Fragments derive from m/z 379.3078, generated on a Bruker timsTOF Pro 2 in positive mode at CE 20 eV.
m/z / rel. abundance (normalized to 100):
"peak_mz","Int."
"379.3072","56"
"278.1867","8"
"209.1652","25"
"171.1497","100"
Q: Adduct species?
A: [M+H]+
Q: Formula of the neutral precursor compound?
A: C21H38N4O2
Q: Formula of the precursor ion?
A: C21H39N4O2+
Q: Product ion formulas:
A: 278.1867 C15H24N3O2+, 209.1652 C12H21N2O+, 171.1497 C9H19N2O+
Q: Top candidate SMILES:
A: CC(C)N(CCNC(=O)N1CCC2(CC1)CC2C(=O)N(C)C1CC1)C(C)C
